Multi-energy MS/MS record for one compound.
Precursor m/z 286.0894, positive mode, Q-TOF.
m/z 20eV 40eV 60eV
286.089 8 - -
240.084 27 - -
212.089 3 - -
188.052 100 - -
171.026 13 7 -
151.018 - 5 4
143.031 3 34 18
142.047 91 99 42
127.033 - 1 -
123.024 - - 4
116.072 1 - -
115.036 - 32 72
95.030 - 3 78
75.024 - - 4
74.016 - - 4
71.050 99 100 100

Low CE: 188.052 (C8H8F2NO2+) most intense. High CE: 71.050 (C4H7O+) most intense.
1. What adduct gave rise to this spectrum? [M+H]+
2. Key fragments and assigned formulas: 240.084 C12H12F2NO2+; 188.052 C8H8F2NO2+; 171.026 C8H5F2O2+; 143.031 C7H5F2O+; 142.047 C7H6F2N+; 115.036 C6H5F2+; 95.030 C6H4F+; 71.050 C4H7O+
3. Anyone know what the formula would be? C13H13F2NO4
4. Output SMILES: O=C(NC(C(=O)O)c1cc(F)ccc1F)C1CCCO1
